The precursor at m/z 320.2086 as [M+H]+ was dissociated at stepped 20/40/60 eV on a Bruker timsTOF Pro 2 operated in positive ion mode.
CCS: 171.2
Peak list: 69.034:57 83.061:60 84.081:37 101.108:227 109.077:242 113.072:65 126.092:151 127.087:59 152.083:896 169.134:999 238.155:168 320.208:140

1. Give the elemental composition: C16H25N5O2
2. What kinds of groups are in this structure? amide; urea; pyrazole
3. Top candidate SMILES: Cc1cnn(CCNC(=O)N2CCCN(C(=O)C3CC3)CC2)c1
